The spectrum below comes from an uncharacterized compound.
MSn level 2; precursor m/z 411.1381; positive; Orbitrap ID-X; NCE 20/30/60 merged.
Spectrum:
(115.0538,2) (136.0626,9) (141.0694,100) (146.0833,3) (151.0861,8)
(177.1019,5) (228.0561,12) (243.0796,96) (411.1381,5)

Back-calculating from [M+H]+, 411.1381 - 1.0073 yields a neutral mass of 410.1308 Da.
There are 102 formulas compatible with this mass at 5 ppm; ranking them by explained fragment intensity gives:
C15H22N8O2S2 +0.3 ppm, 100%
C20H16F2N6O2 +1.3 ppm, 100%
C22H22N2O4S +1.9 ppm, 100%
Explained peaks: C22H22N2O4S ties C15H22N8O2S2. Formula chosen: C22H22N2O4S (+1.9 ppm, RDBE 13).
Going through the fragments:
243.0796 C10H15N2O3S+, loss of C12H8O
228.0561 C9H12N2O3S+, loss of C13H11O
177.1019 C10H13N2O+, loss of C12H10O3S
151.0861 C8H11N2O+, loss of C14H12O3S
136.0626 C7H8N2O+, loss of C15H15O3S
Fragments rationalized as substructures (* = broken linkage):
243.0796 *Nc1cc(N2CCCS2(=O)=O)ccc1OC
228.0561 *Nc1cc(N2CCCS2(=O)=O)ccc1O*
Formula C22H22N2O4S - structure COc1ccc(N2CCCS2(=O)=O)cc1NC(=O)Cc1cccc2ccccc12.
